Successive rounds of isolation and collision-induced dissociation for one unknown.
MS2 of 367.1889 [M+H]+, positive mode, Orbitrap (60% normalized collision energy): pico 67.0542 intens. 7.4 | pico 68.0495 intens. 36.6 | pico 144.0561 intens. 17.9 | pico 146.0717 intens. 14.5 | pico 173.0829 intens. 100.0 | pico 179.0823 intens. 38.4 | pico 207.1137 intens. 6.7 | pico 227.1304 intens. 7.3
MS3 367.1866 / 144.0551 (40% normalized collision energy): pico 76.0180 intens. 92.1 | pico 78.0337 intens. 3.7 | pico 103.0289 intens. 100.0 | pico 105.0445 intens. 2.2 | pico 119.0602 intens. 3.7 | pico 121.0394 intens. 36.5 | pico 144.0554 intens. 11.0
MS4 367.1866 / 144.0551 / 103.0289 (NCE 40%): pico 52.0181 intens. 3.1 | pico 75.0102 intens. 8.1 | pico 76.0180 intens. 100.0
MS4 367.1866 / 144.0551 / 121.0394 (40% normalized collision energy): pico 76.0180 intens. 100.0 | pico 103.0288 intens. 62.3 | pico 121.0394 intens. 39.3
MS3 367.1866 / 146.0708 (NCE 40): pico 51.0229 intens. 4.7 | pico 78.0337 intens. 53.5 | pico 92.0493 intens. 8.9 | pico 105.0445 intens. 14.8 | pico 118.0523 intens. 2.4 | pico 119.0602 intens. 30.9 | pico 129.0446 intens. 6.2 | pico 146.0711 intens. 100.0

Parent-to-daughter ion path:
C19H23N6O2+, minus C11H17N3O2 gives C8H6N3+, minus C2H3N gives C6H3N2+
C19H23N6O2+, minus C11H15N3O2 gives C8H8N3+
FORMULA: C19H22N6O2
SMILES: Cc1nc(N2CCC(N3CC(=O)N(C4CC4)C3=O)CC2)c2ccncc2n1
